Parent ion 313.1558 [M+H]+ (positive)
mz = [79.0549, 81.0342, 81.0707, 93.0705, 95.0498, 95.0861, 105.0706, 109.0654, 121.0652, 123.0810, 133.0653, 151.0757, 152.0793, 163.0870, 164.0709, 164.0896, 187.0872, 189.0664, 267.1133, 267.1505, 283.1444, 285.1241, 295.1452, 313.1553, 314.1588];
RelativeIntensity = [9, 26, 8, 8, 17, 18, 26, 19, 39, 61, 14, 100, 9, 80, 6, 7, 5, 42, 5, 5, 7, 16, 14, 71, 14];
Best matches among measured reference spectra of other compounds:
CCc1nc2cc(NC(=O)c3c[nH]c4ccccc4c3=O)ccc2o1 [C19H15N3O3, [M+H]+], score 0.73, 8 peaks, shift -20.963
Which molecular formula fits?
C18H20N2O3
Deduced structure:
COc1cccc(Cc2noc(C34CC3COC43CCC3)n2)c1
Instrument:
Bruker timsTOF Pro 2
Collision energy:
20 eV
Collision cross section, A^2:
170.8
